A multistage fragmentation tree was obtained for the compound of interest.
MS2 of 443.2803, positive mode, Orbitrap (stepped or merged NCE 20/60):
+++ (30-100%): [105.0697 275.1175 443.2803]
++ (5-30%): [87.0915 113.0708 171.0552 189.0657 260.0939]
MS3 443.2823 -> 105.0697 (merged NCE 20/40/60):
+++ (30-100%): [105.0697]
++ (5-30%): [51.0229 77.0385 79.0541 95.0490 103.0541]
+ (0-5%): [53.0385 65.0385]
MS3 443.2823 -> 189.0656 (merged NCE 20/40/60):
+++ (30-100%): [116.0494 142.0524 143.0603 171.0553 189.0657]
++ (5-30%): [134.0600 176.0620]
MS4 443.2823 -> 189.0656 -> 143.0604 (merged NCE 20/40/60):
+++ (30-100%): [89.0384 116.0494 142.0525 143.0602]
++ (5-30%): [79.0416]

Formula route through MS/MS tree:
C28H35N4O+ -(C20H26N4O)-> C8H9+
1. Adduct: [M+H]+
2. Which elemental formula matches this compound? C28H34N4O
3. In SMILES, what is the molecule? Cc1ccc(Cn2cc(-c3ccncc3)cc2C(=O)N2CCN(C3CCCCC3)CC2)cc1
4. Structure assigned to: 1-CYCLOHEXYL-4-{1-[(4-METHYLPHENYL)METHYL]-4-(PYRIDIN-4-YL)-1H-PYRROLE-2-CARBONYL}PIPERAZINE
